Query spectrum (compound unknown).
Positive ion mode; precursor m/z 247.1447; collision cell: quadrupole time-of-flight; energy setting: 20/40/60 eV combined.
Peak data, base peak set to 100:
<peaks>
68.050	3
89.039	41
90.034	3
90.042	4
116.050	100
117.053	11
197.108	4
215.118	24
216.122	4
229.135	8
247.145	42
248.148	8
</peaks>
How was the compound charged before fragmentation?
[M+H]+
Molecular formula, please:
C14H18N2O2
Deduced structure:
COC1CC(CO)N(Cc2ccc(C#N)cc2)C1
